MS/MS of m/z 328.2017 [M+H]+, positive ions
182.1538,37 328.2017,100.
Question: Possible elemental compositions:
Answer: C9H23F2N9O2 (+0.4 ppm), C19H25N3O2 (-0.8 ppm), C11H29N5O4S (+1.2 ppm), C16H26FN3O3 (-4.3 ppm); 13 CHNOPSFCl formulas within 5 ppm
Question: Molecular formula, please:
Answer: C19H25N3O2
Question: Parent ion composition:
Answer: C19H26N3O2+
Question: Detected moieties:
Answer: tertiary amine; benzene ring; piperidine; pyrimidine
Question: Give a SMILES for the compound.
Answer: O=c1c2ccccc2ncn1CC1CCN(CC2CCCO2)CC1
Question: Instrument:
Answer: Orbitrap ID-X
Question: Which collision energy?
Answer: NCE 20%
